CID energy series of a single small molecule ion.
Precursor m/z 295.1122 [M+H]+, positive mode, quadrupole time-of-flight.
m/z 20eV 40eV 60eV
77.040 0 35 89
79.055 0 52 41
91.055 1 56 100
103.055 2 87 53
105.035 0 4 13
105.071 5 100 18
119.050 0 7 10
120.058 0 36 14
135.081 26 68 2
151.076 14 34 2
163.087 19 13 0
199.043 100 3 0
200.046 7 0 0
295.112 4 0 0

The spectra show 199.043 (C9H11O3S+) as the strongest signal at low energy, with 91.055 (C7H7+) taking its place at high energy.
fragments: 199.043 C9H11O3S+; 135.081 C9H11O+; 120.058 C8H8O+; 105.071 C8H9+; 105.035 C7H5O+; 103.055 C8H7+; 91.055 C7H7+; 79.055 C6H7+
formula: C14H18N2O3S
smiles: CCc1cc(S(=O)(=O)n2nc(C)cc2C)ccc1OC
